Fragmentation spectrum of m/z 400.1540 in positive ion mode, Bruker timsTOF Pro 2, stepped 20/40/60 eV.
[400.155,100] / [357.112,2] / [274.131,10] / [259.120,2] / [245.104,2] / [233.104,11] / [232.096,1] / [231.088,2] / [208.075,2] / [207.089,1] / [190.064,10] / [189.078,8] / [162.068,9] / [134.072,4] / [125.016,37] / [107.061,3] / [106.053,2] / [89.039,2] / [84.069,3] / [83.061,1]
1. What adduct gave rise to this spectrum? [M+H]+
2. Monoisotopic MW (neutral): 399.1462
3. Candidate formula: C20H22ClN5O2
4. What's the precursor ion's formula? C20H23ClN5O2+
5. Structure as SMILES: Cc1cc(C(=O)N2CCN(Cc3cccc(Cl)c3)CC2)c2c(=O)[nH]n(C)c2n1
6. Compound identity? 4-{4-[(3-chlorophenyl)methyl]piperazine-1-carbonyl}-1,6-dimethyl-1H,2H,3H-pyrazolo[3,4-b]pyridin-3-one
